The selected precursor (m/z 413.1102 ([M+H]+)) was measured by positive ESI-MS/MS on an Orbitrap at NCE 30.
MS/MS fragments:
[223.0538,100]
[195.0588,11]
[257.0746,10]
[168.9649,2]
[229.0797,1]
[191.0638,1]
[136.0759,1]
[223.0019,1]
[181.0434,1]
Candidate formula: C20H20N4O2S2. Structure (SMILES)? c1(C)c(C)nc2n(c1=O)C(CC(=O)Nc1ccccc1-c1csc(C)n1)CS2.
